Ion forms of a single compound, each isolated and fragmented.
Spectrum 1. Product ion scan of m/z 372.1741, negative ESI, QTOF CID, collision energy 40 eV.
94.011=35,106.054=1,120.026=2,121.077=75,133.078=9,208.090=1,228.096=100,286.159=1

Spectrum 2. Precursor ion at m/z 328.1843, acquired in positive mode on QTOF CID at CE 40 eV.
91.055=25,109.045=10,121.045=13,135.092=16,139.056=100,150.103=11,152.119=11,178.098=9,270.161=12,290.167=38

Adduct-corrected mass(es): 327.1759 from 372.1741 as [M+HCOO]-, 327.1770 from 328.1843 as [M+H]+.
Question: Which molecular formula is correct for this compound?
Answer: C16H23F2N3O2
Question: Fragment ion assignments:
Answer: from the [M+H]+ precursor, 135.092 C8H11N2+, 109.045 C4H7F2O+
Question: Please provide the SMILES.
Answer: O=C(N1CCC(c2ccn[nH]2)CC1)C(F)(F)C1(O)CCCCC1
Question: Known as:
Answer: 2,2-difluoro-2-(1-hydroxycyclohexyl)-1-[4-(1H-pyrazol-5-yl)piperidin-1-yl]ethan-1-one
